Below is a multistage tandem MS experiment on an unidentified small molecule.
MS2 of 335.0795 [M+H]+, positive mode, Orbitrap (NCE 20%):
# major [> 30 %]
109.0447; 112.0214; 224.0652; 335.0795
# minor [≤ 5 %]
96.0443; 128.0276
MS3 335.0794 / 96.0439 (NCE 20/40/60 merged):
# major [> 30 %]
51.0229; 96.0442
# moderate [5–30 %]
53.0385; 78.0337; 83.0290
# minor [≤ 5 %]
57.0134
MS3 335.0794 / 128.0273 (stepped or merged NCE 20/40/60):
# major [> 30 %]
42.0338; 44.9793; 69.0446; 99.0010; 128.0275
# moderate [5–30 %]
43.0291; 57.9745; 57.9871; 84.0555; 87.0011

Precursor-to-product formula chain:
C15H16FN4S2+, minus C12H12FS2 gives C3H4N4+
C15H16FN4S2+, minus C11H10FNS gives C4H6N3S+
FORMULA	C15H15FN4S2
SMILES	Cc1nnc(SCc2ccccc2F)n1NCc1cccs1
